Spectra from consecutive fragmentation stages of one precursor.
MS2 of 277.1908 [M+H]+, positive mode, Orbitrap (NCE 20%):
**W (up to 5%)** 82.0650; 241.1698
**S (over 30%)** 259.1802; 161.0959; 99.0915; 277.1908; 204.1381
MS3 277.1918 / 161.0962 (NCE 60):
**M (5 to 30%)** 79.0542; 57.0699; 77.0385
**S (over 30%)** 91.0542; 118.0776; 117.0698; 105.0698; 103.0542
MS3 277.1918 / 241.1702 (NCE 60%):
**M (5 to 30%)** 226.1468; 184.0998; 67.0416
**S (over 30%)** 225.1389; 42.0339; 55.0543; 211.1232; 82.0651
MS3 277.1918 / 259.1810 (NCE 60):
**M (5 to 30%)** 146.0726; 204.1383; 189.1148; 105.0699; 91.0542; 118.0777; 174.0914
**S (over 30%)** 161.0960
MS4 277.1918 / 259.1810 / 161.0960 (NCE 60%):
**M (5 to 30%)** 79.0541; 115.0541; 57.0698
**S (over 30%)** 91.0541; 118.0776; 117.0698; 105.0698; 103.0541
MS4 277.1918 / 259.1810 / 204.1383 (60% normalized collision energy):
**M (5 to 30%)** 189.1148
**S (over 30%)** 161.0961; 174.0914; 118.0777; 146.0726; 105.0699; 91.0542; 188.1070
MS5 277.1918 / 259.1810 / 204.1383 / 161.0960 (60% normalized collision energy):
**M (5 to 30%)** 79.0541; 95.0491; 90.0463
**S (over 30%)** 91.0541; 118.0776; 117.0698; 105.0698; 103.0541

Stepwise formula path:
C16H25N2O2+, minus C5H12N2O gives C11H13O+
C16H25N2O2+, minus H4O2 gives C16H21N2+
C16H25N2O2+, minus H2O gives C16H23N2O+, minus C5H10N2 gives C11H13O+
C16H25N2O2+, minus H2O gives C16H23N2O+, minus C3H5N gives C13H18NO+, minus C2H5N gives C11H13O+
Elemental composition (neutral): C16H24N2O2. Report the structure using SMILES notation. CC(C)(C)c1ccc(C(=O)N2CCNCC(O)C2)cc1.
